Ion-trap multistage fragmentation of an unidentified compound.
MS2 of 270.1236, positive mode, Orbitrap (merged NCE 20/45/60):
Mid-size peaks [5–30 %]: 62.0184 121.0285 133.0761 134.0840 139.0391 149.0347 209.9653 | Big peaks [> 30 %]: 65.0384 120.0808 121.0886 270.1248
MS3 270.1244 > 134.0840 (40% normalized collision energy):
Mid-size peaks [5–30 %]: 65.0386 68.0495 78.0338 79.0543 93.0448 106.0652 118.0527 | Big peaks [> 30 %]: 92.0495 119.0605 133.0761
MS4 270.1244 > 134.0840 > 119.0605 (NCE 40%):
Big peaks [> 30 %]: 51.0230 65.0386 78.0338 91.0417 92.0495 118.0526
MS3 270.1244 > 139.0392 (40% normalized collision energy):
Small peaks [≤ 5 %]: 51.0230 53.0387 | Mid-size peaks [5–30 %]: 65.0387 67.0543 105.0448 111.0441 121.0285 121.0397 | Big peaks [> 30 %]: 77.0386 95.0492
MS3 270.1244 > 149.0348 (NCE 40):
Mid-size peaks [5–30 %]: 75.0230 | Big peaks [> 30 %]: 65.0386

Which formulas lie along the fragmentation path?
C15H16N3O2+ -(C8H11N)-> C7H5N2O2+
- Anyone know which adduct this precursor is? [M+H]+
- State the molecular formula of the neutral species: C15H15N3O2
- Name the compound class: Organoheterocyclic compounds > Azobenzenes
- Enter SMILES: CN(C)c1ccc(N=Nc2ccc(C(=O)O)cc2)cc1
